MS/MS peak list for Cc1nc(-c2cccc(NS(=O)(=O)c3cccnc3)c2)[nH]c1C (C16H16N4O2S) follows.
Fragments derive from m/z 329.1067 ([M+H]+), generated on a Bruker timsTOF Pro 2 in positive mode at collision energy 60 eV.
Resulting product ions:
intense: m/z 160.1001
moderate: m/z 118.0659, 119.0657, 145.0766, 159.0923 [C10H11N2+], 186.1034 [C11H12N3+]
faint: m/z 95.0613 [C5H7N2+], 104.0504, 118.0532, 172.0874 [C10H10N3+]
CCS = 177.2
